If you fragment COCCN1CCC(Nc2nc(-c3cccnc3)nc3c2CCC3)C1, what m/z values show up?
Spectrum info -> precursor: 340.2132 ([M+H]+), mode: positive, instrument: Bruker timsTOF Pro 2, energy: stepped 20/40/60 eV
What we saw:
peak	peak_mz	Abundance	Ion
1	94.0652	2.1	C6H8N+
2	96.0800	2.5	C6H10N+
3	146.0605	100.0
4	148.0770	4.1
5	172.0516	4.0
6	188.0719	27.3
7	190.0861	4.0
8	237.1104	7.7
9	253.1440	5.7	C15H17N4+
10	285.1282	2.0
11	340.2138	56.3	C19H26N5O+
CCS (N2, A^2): 178.3
